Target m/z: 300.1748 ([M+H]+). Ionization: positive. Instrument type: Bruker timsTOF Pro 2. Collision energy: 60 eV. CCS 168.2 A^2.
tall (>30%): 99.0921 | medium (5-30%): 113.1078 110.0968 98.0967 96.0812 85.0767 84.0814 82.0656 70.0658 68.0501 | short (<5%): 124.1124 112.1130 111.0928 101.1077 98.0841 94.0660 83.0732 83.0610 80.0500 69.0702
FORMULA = C14H25N3O2S
GROUPS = tertiary amine, nitrile, sulfonamide
SMILES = O=S(=O)(CCCC#N)N1CCCN(CC2CCC2)CC1
